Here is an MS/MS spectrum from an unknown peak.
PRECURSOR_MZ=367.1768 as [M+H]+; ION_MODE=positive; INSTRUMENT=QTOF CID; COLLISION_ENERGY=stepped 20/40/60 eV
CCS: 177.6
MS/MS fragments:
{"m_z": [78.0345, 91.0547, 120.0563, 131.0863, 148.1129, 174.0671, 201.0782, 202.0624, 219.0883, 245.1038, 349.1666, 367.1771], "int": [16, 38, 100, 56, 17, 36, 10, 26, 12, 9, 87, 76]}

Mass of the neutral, [M+H]+ basis: 367.1768 - 1.0073 = 366.1695 Da
Within 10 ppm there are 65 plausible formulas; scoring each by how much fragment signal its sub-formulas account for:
C20H22N4O3 +0.9 ppm, 100%
C13H22N10OS -1.0 ppm, 100%
C17H23FN4O4 -2.2 ppm, 100%
Candidate C20H22N4O3 preferred (+0.9 ppm, RDBE 12); candidates such as C13H22N10OS achieve the same coverage only with more heteroatom kinds.
Annotated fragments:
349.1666 C20H21N4O2+, loss of water (H2O)
174.0671 C9H8N3O+, loss of C11H15NO2
131.0863 C10H11+, loss of C10H12N4O3
120.0563 C6H6N3+, loss of C14H17NO3
91.0547 C7H7+, loss of C13H16N4O3; benzyl/tropylium
Parts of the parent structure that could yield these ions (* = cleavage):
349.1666 *C(Cc1ccccc1)C(C)NC(=O)CCc1nc(-c2ccccn2)no1
174.0671 *CCc1nc(-c2ccccn2)no1
131.0863 *C(C)C(*)Cc1ccccc1
91.0547 *Cc1ccccc1
Best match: CC(NC(=O)CCc1nc(-c2ccccn2)no1)C(O)Cc1ccccc1 [C20H22N4O3]
